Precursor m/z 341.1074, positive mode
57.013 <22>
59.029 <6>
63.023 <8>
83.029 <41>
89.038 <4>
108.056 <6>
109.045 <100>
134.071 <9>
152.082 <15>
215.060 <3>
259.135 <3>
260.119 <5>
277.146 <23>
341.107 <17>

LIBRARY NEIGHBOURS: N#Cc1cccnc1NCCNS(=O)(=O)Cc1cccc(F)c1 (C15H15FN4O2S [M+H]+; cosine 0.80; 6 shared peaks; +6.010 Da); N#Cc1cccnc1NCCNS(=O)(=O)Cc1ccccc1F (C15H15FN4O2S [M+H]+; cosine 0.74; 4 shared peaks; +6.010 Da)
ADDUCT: [M+H]+
FORMULA: C14H17FN4O3S
FRAGMENTS: 152.082 C7H10N3O+; 134.071 C7H8N3+; 109.045 C7H6F+; 108.056 C5H6N3+; 63.023 C5H3+
DIAGNOSTIC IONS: 109.045 = fluorobenzyl
SMILES: O=S(=O)(Cc1ccccc1F)NCC1CCC(c2ncn[nH]2)O1
INSTRUMENT: Orbitrap ID-X, MSn scans merged into one pseudo-MS2
COLLISION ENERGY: stepped or merged NCE 20/30/40/60
